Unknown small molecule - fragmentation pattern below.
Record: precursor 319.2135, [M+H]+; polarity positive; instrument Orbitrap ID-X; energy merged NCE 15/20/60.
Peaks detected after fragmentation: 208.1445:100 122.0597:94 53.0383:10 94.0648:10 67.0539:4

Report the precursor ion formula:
C17H27N4O2+
Label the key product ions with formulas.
208.1445 C11H18N3O+; 122.0597 C7H8NO+; 53.0383 C4H5+
Fragment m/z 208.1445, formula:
C11H18N3O+
Give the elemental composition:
C17H26N4O2
Output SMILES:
COc1ccc(CN2CCN(C(=O)NC3CCCC3)CC2)cn1
Identified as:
N-CYCLOPENTYL-4-[(6-METHOXYPYRIDIN-3-YL)METHYL]PIPERAZINE-1-CARBOXAMIDE
